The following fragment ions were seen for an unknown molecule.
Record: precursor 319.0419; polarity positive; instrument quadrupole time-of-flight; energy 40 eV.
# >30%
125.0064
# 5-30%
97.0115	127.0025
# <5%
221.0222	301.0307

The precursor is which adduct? [M+H]+. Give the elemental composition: C14H11ClN4OS. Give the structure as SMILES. Cc1ccc(C(=O)Nc2cc(Cl)ccc2-n2cncn2)s1. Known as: N-[5-chloro-2-(1H-1,2,4-triazol-1-yl)phenyl]-5-methylthiophene-2-carboxamide.
